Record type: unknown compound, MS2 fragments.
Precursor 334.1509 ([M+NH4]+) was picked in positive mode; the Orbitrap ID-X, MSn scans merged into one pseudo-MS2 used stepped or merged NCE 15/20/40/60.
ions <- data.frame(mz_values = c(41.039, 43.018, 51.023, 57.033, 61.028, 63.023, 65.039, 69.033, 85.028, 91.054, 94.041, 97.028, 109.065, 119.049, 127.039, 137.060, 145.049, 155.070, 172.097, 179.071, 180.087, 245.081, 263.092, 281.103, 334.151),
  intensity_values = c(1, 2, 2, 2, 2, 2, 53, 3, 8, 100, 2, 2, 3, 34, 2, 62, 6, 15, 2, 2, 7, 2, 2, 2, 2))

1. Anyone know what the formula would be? C14H20O8
2. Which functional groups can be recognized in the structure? phenol, alcohol, glycoside, benzene ring
3. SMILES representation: OCCc1ccc(OC2OC(CO)C(O)C(O)C2O)c(O)c1
4. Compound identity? 2-Hydroxy-4-(2-hydroxyethyl)phenyl-beta-D-glucopyranoside
